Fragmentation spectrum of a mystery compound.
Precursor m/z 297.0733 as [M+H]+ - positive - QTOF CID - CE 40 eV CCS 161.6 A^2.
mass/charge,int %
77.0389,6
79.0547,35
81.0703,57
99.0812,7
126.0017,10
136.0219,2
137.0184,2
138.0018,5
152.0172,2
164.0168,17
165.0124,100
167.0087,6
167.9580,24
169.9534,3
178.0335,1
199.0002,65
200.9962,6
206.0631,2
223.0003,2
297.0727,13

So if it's [M+H]+, the molecule itself is 297.0733 - 1.0073 = 296.0660 Da.
59 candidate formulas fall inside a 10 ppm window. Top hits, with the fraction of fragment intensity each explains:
C8H11F3N6OS -2.3 ppm, 92%
C13H16N2O2S2 +2.4 ppm, 98%
C7H14Cl2N8O -2.5 ppm, 94%
C9H12F3N4O2P +3.5 ppm, 93%
C8H17ClN6S2 +5.3 ppm, 88%
Discriminating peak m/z 137.0184: C13H16N2O2S2 explains as C6H5N2S+; C7H14Cl2N8O has no candidate.
The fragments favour C13H16N2O2S2 (+2.4 ppm; RDBE 7).
Peak-by-peak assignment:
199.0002 C7H7N2OS2+, loss of C6H10O
167.9580 C6H2NOS2+, loss of C7H15NO
165.0124 C7H5N2OS+, loss of C6H12OS
81.0703 C6H9+, loss of C7H8N2O2S2
79.0547 C6H7+, loss of C7H10N2O2S2
Possible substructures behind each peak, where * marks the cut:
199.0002 *Sc1nc2ccsc2c(=O)n1C
165.0124 *c1nc2ccsc2c(=O)n1C
Output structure Cn1c(SCC2CCCCO2)nc2ccsc2c1=O, formula C13H16N2O2S2.
